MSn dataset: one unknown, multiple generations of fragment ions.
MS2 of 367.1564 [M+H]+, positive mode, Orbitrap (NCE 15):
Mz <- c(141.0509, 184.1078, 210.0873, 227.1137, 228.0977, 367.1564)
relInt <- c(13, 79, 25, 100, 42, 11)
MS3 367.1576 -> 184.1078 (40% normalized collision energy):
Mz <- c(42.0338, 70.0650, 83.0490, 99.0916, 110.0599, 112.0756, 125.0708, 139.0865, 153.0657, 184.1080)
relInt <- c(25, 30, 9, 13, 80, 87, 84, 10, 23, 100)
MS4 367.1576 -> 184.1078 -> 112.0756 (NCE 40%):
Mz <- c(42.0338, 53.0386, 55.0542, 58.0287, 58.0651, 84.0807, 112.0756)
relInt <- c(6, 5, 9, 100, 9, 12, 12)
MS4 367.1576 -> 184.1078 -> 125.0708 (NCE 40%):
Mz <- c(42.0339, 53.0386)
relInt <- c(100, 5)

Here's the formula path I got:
C17H21F2N4O3+ -(C9H7F2NO)-> C8H14N3O2+ -(C2H4N2O)-> C6H10NO+
C17H21F2N4O3+ -(C9H7F2NO)-> C8H14N3O2+ -(C2H5NO)-> C6H9N2O+
1. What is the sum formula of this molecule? C17H20F2N4O3
2. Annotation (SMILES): CC(NC(=O)N1CCC2(CC1)NC(=O)N(C)C2=O)c1cccc(F)c1F
